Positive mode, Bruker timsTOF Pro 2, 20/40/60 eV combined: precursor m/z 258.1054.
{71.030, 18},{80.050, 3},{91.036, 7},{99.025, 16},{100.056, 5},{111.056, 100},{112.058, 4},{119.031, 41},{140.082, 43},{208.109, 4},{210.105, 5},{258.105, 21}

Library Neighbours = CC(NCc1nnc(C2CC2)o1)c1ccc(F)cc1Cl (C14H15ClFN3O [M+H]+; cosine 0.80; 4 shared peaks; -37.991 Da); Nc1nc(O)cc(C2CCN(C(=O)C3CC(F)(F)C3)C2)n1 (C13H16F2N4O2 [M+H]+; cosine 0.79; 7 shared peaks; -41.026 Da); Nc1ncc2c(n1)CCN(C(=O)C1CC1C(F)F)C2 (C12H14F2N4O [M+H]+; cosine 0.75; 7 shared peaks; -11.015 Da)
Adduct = [M+H]+
Candidate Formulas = C6H19N5O2S2 (+0.4 ppm), C13H17ClFNO (-0.6 ppm), C11H13F2N3O2 (+2.1 ppm), C14H12FN3O (+6.5 ppm); 16 CHNOPSFCl formulas within 10 ppm
Formula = C11H13F2N3O2
Smiles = Cc1noc(C2CN(C(=O)C3C(C)C3(F)F)C2)n1
